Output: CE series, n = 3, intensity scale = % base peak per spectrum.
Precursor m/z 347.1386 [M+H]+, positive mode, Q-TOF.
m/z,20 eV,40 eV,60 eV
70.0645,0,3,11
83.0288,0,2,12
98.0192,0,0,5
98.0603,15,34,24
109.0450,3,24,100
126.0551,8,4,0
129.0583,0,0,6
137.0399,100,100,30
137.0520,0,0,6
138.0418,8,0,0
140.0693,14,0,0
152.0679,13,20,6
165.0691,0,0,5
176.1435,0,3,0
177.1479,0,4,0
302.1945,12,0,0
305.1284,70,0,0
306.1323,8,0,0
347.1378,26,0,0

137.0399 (C8H6FO+) rules the low-energy spectrum, and 109.0450 (C7H6F+) rules the high-energy one.
1. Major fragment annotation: 305.1284 C14H17F4N2O+; 152.0679 C6H9F3N+; 140.0693 C5H9F3N+; 137.0399 C8H6FO+; 109.0450 C7H6F+; 98.0603 C5H8NO+; 70.0645 C4H8N+
2. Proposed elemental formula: C16H18F4N2O2
3. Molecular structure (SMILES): CC(=O)N1CC(NC(=O)c2cc(F)ccc2C)CCC1C(F)(F)F
